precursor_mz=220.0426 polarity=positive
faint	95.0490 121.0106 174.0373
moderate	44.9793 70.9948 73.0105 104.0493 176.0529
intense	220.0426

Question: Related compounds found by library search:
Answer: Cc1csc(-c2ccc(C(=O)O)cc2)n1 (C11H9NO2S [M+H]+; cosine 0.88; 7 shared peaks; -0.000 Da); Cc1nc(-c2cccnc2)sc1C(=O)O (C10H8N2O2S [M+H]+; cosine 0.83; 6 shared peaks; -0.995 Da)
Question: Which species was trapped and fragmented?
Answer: [M+H]+
Question: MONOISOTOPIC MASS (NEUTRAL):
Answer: 219.0354
Question: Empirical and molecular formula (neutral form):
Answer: C11H9NO2S
Question: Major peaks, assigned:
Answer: 176.0529 C10H10NS+
Question: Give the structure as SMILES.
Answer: Cc1nc(-c2ccccc2)sc1C(=O)O
Question: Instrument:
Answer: Orbitrap ID-X
Question: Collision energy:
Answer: merged NCE 20/45/60
